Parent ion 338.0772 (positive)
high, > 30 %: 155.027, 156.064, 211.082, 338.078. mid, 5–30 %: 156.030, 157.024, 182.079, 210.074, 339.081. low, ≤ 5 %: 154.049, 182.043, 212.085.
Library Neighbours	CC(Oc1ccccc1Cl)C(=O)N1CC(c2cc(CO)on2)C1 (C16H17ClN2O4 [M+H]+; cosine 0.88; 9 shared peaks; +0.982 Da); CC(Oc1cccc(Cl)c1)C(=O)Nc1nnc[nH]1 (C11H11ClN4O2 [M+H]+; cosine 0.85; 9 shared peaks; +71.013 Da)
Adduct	[M+H]+
Formula	C14H15ClF3NO3
Precursor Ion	C14H16ClF3NO3+
Smiles	CC(Oc1cccc(Cl)c1)C(=O)N1CCC(O)(C(F)(F)F)C1
Name	2-(3-chlorophenoxy)-1-[3-hydroxy-3-(trifluoromethyl)pyrrolidin-1-yl]propan-1-one
Instrument	Bruker timsTOF Pro 2
Collision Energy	20 eV
Ccs	172.5
